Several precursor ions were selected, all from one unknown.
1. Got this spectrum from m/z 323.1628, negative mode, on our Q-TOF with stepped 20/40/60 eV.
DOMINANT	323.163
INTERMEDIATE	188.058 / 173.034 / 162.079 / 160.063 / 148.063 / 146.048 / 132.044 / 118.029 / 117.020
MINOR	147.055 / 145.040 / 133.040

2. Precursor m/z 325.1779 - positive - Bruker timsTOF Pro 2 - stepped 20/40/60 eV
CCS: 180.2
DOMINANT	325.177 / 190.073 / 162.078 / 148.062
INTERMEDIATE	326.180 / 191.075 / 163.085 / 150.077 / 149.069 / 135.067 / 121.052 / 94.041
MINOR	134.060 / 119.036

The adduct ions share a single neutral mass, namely 324.1701 from 323.1628 as [M-H]-, 324.1706 from 325.1779 as [M+H]+.
1. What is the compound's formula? C17H20N6O
2. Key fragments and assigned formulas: from the [M+H]+ precursor, 190.073 C8H8N5O+; 162.078 C7H8N5+; 150.077 C6H8N5+; 148.062 C6H6N5+; 121.052 C5H5N4+
3. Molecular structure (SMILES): CC(CNC(=O)CN(C)c1ncnc2nc[nH]c12)c1ccccc1
